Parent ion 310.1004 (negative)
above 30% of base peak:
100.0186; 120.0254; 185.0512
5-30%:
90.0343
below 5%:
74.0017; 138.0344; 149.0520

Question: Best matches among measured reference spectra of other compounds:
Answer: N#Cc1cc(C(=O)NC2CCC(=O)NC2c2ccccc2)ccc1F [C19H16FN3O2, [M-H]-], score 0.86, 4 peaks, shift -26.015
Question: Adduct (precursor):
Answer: [M+HCOO]-
Question: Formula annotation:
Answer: C13H13F2N3O
Question: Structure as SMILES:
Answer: FC1CC(C(N)=O)N(Cc2ccc(F)c(C#N)c2)C1
Question: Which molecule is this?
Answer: (2S,4R)-1-[(3-cyano-4-fluorophenyl)methyl]-4-fluoropyrrolidine-2-carboxamide
Question: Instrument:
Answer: Bruker timsTOF Pro 2
Question: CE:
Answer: 60 eV
Question: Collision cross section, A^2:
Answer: 166.9
